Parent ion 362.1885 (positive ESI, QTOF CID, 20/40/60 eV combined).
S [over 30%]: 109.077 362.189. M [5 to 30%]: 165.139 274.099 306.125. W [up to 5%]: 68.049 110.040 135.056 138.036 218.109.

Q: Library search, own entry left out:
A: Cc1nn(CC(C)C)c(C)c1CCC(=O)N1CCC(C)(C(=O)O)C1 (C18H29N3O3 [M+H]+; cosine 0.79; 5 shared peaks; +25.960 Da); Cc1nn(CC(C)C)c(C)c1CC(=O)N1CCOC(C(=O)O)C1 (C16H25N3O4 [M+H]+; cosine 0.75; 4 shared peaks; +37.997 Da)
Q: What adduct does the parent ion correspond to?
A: [M+H]+
Q: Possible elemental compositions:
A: C19H24FN3O3 (+2.9 ppm), C17H21F2N7 (-3.9 ppm), C14H30F2NO5P (-4.8 ppm); 57 CHNOPSFCl formulas within 10 ppm
Q: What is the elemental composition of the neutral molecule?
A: C19H24FN3O3
Q: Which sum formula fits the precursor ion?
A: C19H25FN3O3+
Q: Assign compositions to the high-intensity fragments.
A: 306.125 C15H17FN3O3+; 274.099 C14H13FN3O2+; 138.036 C7H5FNO+; 135.056 C7H7N2O+; 110.040 C6H5FN+; 109.077 C6H9N2+
Q: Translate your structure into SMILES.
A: O=C(OC)c1ccc(F)c(NC(=O)Cc2c(C)nn(CC(C)C)c2C)c1
